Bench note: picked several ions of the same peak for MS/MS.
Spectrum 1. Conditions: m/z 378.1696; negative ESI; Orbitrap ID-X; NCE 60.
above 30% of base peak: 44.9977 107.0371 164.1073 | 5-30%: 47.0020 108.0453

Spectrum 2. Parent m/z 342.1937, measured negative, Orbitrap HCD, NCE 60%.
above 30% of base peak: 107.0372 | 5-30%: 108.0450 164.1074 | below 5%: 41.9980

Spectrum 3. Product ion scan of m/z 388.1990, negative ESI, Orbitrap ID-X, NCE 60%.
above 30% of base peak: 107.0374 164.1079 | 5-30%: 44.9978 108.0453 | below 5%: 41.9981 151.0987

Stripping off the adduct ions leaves 343.2002 from 378.1696 as [M+Cl]-; 343.2010 from 342.1937 as [M-H]-; 343.2008 from 388.1990 as [M+HCOO]-.
Candidate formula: C18H25N5O2. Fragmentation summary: from the [M-H]- precursor, 164.1074 C10H14NO-; 108.0450 C6H6NO-. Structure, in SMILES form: Cc1nc2n(n1)CC(NC(=O)Nc1cccc(OCC(C)C)c1)CC2.
